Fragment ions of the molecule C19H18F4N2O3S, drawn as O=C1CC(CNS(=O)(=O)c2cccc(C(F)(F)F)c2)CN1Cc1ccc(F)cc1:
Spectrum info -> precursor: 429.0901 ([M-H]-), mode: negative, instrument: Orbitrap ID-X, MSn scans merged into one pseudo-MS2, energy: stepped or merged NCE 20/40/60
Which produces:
{223.9997, 43%}(C7H5F3NO2S-)  {208.9890, 6%}(C7H4F3O2S-)  {160.0378, 100%}  {145.0271, 11%}(C7H4F3-)  {120.0256, 19%}(C7H3FN-)  {100.0193, 7%}(C7H2N-)  {79.9812, 5%}(H2NO2S-)  {77.9655, 5%}(NO2S-)
